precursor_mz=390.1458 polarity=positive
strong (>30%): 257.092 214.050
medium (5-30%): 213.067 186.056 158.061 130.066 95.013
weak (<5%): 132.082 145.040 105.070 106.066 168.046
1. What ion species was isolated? [M+H]+
2. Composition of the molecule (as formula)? C22H19N3O4
3. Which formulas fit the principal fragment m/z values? 257.092 C14H13N2O3+, 214.050 C12H8NO3+, 213.067 C12H9N2O2+
4. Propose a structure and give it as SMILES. O=C(Nc1cccc(C(=O)N2CCNC(=O)C2c2ccccc2)c1)c1ccco1
5. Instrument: Bruker timsTOF Pro 2
6. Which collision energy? 40 eV
7. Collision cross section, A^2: 190.3
